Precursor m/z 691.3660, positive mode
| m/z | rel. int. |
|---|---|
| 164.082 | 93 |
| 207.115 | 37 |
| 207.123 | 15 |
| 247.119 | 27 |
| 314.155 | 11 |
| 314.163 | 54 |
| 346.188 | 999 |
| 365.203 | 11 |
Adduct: [2M+H]+
Formula: C17H23N5O3
Precursor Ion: C34H47N10O6+
Smiles: CCc1cncc(C(=O)N2CC(OC)CC2c2n[nH]c(=O)n2CC)c1
Name: 4-ethyl-3-[(2S,4S)-1-(5-ethylpyridine-3-carbonyl)-4-methoxypyrrolidin-2-yl]-4,5-dihydro-1H-1,2,4-triazol-5-one
Instrument: Bruker timsTOF Pro 2
Collision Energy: 40 eV
Ccs: 273.8
